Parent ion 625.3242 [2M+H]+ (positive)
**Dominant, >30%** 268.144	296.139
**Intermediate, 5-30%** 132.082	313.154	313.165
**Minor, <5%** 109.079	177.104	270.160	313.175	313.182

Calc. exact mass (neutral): 312.1586. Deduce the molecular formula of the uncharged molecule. C17H20N4O2. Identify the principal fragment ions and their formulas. 313.165 C17H21N4O2+, 296.139 C17H18N3O2+, 268.144 C16H18N3O+, 132.082 C9H10N+. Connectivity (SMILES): Cc1n[nH]c(C)c1CC(=O)N1CCc2ccccc2C1C(N)=O. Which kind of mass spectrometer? Bruker timsTOF Pro 2. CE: 40 eV. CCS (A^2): 250.1.
